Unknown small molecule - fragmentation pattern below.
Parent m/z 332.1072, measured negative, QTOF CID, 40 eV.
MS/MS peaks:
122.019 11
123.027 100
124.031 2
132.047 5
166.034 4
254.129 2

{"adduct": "[M-H]-", "neutral_mass": "333.1147", "formula": "C16H19N3O3S", "groups": "carboxylic acid, lactam, thiophene, pyrazole", "smiles": "Cc1nn(C)c(C)c1CN1C(=O)CC(C(=O)O)C1c1cccs1", "name": "5-oxo-2-(thiophen-2-yl)-1-[(1,3,5-trimethyl-1H-pyrazol-4-yl)methyl]pyrrolidine-3-carboxylic acid"}
